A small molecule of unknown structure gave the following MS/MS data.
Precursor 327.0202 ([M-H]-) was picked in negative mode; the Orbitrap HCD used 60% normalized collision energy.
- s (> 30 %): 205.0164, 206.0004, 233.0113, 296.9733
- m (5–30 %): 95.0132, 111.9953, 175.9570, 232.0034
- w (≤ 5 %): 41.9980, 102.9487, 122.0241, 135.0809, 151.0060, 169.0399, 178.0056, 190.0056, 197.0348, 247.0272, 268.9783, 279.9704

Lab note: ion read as [M-H]-, so M = 327.0202 + 1.0073 = 328.0275 Da.
Accurate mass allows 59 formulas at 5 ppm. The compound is C13H13ClN2O4S (-3.0 ppm, 8 rings plus double bonds).
Given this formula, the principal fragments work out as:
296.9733 C11H6ClN2O4S-, loss of C2H6
279.9704 C11H5ClN2O3S-, loss of C2H7O
175.9570 C5H3ClNO2S-, loss of C8H9NO2
111.9953 C5H3ClN-, loss of C8H9NO4S
Cleavage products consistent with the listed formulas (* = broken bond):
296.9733 *Oc1ccc(O*)c(NS(=O)(=O)c2ccc(Cl)nc2)c1
175.9570 *S(=O)(=O)c1ccc(Cl)nc1
111.9953 *c1ccc(Cl)nc1
Verdict: 6-chloro-N-(2,5-dimethoxyphenyl)-3-pyridinesulfonamide, formula C13H13ClN2O4S, SMILES COc1ccc(OC)c(NS(=O)(=O)c2ccc(Cl)nc2)c1.
